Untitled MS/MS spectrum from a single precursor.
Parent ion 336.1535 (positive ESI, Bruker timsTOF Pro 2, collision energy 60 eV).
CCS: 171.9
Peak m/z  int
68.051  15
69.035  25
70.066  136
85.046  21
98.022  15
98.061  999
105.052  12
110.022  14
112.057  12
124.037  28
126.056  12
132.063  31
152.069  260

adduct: [M+H]+
neutral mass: 335.1457
fragments: 152.069 C6H9F3N+, 132.063 C6H8F2N+, 98.061 C5H8NO+, 70.066 C4H8N+
diagnostic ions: 70.066 = pyrrolinium (proline/pyrrolidine immonium)
formula: C14H20F3N3O3
rdbe: 5
groups: amide, lactam, piperidine, trifluoromethyl
smiles: CC(=O)N1CC(NC(=O)CN2CCCC2=O)CCC1C(F)(F)F
